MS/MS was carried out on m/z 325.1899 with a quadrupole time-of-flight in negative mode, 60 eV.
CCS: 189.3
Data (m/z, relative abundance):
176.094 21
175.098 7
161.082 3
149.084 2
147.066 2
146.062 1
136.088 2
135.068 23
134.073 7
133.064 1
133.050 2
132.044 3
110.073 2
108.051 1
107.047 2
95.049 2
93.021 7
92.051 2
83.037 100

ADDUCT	[M-H]-
FORMULA	C16H22N8
SMILES	CCCc1cc(NC2CCc3nc(CC)nn3C2)n2ncnc2n1
